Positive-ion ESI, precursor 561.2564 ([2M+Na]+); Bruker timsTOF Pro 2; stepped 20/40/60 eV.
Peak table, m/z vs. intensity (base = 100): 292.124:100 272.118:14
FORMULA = C13H17F2N3O
